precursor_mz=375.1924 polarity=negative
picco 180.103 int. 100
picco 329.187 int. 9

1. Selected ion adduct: [M+HCOO]-
2. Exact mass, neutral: 330.1943
3. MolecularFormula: C19H26N2O3
4. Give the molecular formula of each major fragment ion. 329.187 C19H25N2O3-; 180.103 C10H14NO2-
5. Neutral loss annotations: CH2O2 (formic acid from the adduct) to 329.187
6. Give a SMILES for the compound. C1(C(=O)NC2CCCCC2)CC(=O)N(c2ccc(OCC)cc2)C1
7. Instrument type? Bruker timsTOF Pro 2
8. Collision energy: 20 eV
9. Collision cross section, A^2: 273.4
